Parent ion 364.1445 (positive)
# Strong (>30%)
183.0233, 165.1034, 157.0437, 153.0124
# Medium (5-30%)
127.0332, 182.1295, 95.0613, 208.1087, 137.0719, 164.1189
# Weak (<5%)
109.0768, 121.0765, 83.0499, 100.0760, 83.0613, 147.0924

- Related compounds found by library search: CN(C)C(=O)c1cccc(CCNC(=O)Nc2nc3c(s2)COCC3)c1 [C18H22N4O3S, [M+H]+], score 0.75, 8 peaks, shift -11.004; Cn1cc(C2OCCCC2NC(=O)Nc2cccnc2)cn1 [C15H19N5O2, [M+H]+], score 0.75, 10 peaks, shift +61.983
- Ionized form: [M+H]+
- what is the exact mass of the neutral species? 363.1365
- Top-ranked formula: C16H21N5O3S
- Formula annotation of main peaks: 208.1087 C10H14N3O2+; 182.1295 C9H16N3O+; 165.1034 C9H13N2O+; 157.0437 C6H9N2OS+; 153.0124 C6H5N2OS+; 137.0719 C7H9N2O+; 127.0332 C5H7N2S+; 95.0613 C5H7N2+
- Structure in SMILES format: O1CCc2nc(NC(=O)NC3CCCOC3c3cnn(C)c3)sc2C1
- Instrument: Bruker timsTOF Pro 2
- CE: 40 eV
- CCS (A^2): 181.6
